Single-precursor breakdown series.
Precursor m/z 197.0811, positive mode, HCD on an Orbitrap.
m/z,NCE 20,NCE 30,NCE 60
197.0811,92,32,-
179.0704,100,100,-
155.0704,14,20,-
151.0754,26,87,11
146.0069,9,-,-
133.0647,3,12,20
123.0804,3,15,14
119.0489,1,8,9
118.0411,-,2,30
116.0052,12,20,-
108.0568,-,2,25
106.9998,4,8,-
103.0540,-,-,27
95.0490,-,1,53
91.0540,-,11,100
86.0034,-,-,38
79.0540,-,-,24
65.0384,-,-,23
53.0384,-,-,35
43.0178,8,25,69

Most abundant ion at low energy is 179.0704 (C10H11O3+); at high energy it is 91.0540 (C7H7+).
ADDUCT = [M+H]+
FRAGMENTS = 179.0704 C10H11O3+; 155.0704 C8H11O3+; 151.0754 C9H11O2+; 133.0647 C9H9O+; 123.0804 C8H11O+; 118.0411 C8H6O+; 108.0568 C7H8O+; 103.0540 C8H7+
FORMULA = C10H12O4
CLASS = Organooxygen compounds / Carbonyl compounds
NAME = Xanthoxylin
SMILES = COc1cc(O)c(C(C)=O)c(OC)c1
